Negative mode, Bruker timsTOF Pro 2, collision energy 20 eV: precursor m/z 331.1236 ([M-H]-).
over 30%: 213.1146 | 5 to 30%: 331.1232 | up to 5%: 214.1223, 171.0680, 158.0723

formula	C16H20N4O2S
smiles	c1cccc2nc(CN(CC=C)C3CCS(=O)(=O)C3)nc(N)c12
